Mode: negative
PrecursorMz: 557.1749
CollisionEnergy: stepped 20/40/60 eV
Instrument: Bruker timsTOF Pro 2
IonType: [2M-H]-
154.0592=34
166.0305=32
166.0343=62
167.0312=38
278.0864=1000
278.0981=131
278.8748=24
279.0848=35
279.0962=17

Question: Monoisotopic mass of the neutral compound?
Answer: 279.0929
Question: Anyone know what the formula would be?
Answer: C14H17NO3S
Question: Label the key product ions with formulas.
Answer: 278.0864 C14H16NO3S-; 166.0343 C8H8NOS-
Question: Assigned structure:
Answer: c12cc(C(=O)NC3CCCC3C(=O)O)sc1CCC2
